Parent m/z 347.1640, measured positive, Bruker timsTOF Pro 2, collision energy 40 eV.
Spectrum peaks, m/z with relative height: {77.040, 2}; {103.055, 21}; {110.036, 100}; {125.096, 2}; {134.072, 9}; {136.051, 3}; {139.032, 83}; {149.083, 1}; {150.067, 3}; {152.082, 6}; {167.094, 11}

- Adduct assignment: [M+H]+
- Mass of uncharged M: 346.1560
- What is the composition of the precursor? C18H24ClN4O+
- Product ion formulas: 139.032 C8H8Cl+; 110.036 C4H4N3O+; 103.055 C8H7+
- The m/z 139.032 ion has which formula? C8H8Cl+
- To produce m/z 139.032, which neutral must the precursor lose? C10H16N4O
- MolecularFormula: C18H23ClN4O
- IHD? 9
- Does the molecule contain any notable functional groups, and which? amide; aniline nitrogen; benzene ring; pyrazole; aryl chloride
- SMILES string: CC(c1ccc(Cl)cc1)N(C(=O)c1cnn(C(C)C)c1N)C1CC1
